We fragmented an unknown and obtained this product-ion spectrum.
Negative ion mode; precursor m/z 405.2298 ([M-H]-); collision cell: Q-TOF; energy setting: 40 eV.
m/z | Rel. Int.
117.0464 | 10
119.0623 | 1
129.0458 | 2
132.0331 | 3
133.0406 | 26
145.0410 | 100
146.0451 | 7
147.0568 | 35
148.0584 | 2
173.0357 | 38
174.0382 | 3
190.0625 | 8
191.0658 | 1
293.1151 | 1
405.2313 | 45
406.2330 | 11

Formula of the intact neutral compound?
C24H30N4O2
What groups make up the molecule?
amide; tertiary amine; benzene ring; imidazole
What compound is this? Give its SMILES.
CN(Cc1ccccc1CNC(=O)Cn1c(=O)[nH]c2ccccc21)C1CCCCC1
What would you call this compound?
N-[(2-{[cyclohexyl(methyl)amino]methyl}phenyl)methyl]-2-(2-oxo-2,3-dihydro-1H-1,3-benzodiazol-1-yl)acetamide
